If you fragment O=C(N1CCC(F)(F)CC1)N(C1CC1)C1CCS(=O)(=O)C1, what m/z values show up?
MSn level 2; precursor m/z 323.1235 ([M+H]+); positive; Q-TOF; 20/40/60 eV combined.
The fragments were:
ions = {148.058: 100, 128.051: 9, 85.046: 8, 202.054: 6, 323.124: 5, 77.021: 3, 76.020: 2}
Collision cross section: 167.2
